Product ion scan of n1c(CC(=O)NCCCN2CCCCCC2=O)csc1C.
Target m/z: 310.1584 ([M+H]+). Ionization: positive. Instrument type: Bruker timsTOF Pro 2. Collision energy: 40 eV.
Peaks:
154.123 / 100 [C9H16NO+];
126.092 / 45 [C7H12NO+];
98.097 / 32 [C6H12N+];
112.022 / 23 [C5H6NS+];
140.017 / 21 [C6H6NOS+];
197.075 / 9 [C9H13N2OS+];
169.044 / 4 [C7H9N2OS+];
139.034 / 2 [C6H7N2S+];
153.139 / 2 [C9H17N2+]
CCS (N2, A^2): 167.3
